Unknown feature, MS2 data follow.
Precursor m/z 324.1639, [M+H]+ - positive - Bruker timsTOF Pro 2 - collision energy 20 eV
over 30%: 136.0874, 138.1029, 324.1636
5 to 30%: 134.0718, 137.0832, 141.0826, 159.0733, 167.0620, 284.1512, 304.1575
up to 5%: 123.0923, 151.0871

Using [M+H]+, the arithmetic 324.1639 - 1.0073 gives 323.1566 Da for M.
Searched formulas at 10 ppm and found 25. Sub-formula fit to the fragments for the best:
C17H23ClFN3 +0.5 ppm, 76%
C12H20F3N5O2 -0.9 ppm, 83%
C15H19F2N5O +2.7 ppm, 92%
The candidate C15H19F2N5O wins on explained fragment intensity; error +2.7 ppm, RDBE 8.
Going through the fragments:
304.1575 C15H19FN5O+, loss of hydrogen fluoride (FH)
284.1512 C15H18N5O+, loss of F2H2
167.0620 C8H8FN2O+, loss of C7H12FN3
159.0733 C7H9F2N2+, loss of C8H11N3O
151.0871 C8H11N2O+, loss of C7H9F2N3
141.0826 C7H10FN2+, loss of C8H10FN3O
138.1029 C7H12N3+, loss of C8H8F2N2O
136.0874 C7H10N3+, loss of C8H10F2N2O
134.0718 C7H8N3+, loss of C8H12F2N2O
Fragment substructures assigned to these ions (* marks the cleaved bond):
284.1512 *C(*)n1nc(C)c(CC(=O)Nc2cccnc2N(C)C)c1C
159.0733 *Cc1c(C)nn(C(F)F)c1C
138.1029 *Nc1cccnc1N(C)C
136.0874 *Nc1cccnc1N(C)C
Pretty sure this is 2-[1-(difluoromethyl)-3,5-dimethyl-1H-pyrazol-4-yl]-N-[2-(dimethylamino)pyridin-3-yl]acetamide, C15H19F2N5O, SMILES Cc1nn(C(F)F)c(C)c1CC(=O)Nc1cccnc1N(C)C.
